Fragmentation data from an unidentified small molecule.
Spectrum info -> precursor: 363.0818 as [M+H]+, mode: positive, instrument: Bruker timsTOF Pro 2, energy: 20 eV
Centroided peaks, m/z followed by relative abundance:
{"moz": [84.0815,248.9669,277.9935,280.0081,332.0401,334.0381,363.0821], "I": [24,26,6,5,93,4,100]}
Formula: C16H19BrN4O
Smiles: c1(Br)cccc(-n2ccc(C(=O)N3CCCC(NC)C3)n2)c1
Name: 1-[1-(3-bromophenyl)-1H-pyrazole-3-carbonyl]-N-methylpiperidin-3-amine
